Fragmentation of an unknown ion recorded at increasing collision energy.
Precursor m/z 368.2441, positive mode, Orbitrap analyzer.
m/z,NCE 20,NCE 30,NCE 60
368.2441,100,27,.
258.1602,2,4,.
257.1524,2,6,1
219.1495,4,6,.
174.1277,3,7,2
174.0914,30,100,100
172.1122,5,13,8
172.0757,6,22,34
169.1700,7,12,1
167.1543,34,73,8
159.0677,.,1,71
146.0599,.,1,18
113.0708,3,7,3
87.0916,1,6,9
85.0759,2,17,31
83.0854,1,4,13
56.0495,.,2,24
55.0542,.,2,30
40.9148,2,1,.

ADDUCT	[M+H]+
FRAGMENTS	169.1700 C10H21N2+; 167.1543 C10H19N2+; 83.0854 C6H11+; 56.0495 C3H6N+; 55.0542 C4H7+
FORMULA	C21H29N5O
SMILES	CCc1ccc(-n2cc(C(=O)N3CCC(N4CCCCC4)CC3)nn2)cc1
